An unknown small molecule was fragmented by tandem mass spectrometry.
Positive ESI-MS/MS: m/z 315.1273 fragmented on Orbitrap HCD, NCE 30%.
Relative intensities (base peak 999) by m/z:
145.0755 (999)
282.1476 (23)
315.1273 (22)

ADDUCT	[M+H]+
PRECURSOR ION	C16H19N4OS+
FORMULA	C16H18N4OS
GROUPS	thioether; benzene ring; imidazole; pyrimidine
SMILES	CCCc1cc(=O)nc(SCc2nc3ccccc3n2C)[nH]1
